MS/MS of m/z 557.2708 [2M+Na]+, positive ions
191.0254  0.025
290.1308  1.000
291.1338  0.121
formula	C13H21N3OS
groups	urea, thiazole
smiles	Cc1nc(C(C)NC(=O)N2CCCCCC2)cs1
instrument	Bruker timsTOF Pro 2
collision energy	40 eV
ccs	232.3
